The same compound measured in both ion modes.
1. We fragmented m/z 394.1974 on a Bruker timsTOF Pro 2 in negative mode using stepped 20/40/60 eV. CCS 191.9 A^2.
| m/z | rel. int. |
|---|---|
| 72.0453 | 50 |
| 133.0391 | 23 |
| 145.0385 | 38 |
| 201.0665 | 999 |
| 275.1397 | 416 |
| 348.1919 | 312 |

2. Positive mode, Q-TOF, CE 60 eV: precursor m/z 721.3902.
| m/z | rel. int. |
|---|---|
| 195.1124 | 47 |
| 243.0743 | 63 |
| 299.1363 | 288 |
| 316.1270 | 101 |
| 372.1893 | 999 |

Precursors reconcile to 349.1992 from 394.1974 as [M+HCOO]-; 349.2005 from 721.3902 as [2M+Na]+.
{"formula": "C18H27N3O4", "fragments": "from the [M+HCOO]- precursor, 348.1919 C18H26N3O4-; 275.1397 C15H19N2O3-; 201.0665 C11H9N2O2-; 72.0453 C3H6NO-", "smiles": "CNC(=O)CC1(O)CCCN(C(=O)c2cccnc2OCC(C)C)C1"}
